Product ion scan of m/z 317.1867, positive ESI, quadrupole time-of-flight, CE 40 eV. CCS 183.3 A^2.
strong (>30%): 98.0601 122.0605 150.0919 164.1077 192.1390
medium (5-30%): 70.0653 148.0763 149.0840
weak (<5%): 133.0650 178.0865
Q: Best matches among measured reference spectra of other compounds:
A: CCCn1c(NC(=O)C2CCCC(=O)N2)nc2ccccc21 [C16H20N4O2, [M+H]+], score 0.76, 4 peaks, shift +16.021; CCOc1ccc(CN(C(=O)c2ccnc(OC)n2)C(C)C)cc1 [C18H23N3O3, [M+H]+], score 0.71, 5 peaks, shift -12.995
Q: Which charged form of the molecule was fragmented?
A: [M+H]+
Q: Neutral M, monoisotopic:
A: 316.1787
Q: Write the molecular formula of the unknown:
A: C18H24N2O3
Q: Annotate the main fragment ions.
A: 192.1390 C12H18NO+; 150.0919 C9H12NO+; 98.0601 C5H8NO+
Q: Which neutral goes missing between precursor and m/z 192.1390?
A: C6H7NO2
Q: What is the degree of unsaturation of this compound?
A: 8
Q: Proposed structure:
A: CC(C)Oc1ccc2c(c1)CCCN2C(=O)C1CCCC(=O)N1
